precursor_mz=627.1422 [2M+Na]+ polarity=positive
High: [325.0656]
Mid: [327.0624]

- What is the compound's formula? C12H18N2O3S2
- MS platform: Bruker timsTOF Pro 2
- Energy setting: 40 eV
- Collision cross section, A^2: 236.7
